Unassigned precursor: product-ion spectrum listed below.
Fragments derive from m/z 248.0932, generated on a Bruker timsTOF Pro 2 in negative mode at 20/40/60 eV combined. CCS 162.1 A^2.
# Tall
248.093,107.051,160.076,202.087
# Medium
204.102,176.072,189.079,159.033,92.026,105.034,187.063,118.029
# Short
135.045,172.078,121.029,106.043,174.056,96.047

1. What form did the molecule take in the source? [M-H]-
2. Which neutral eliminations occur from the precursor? CH2O2 (formic acid (or H2O + CO)) to 202.087
3. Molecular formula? C13H15NO4
4. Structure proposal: C(=O)(O)C1CCCN1C(=O)c1ccc(OC)cc1
